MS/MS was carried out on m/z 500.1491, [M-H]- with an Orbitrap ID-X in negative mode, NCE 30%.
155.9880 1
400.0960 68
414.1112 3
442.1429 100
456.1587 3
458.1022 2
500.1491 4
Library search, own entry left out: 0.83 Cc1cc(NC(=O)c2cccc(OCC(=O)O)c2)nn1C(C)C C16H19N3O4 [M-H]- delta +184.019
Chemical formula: C24H27N3O7S
Annotated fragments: 442.1429 C22H24N3O5S-, 400.0960 C19H18N3O5S-
Write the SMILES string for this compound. CC(C)Oc1ccc(S(=O)(=O)N2CCN(c3ccc(-c4ncco4)c(OCC(=O)O)c3)CC2)cc1
Compound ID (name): Asapiprant
